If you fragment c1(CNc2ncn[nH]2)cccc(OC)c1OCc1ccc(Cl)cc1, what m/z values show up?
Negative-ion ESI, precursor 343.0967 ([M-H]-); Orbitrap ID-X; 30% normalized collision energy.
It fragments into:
82.0278 = 100
83.0356 = 9
95.0356 = 12
125.0157 = 4
185.0461 = 15
186.0538 = 16
187.0615 = 3
201.0773 = 35
202.0491 = 5
203.0565 = 32
207.0433 = 16
217.0723 = 21
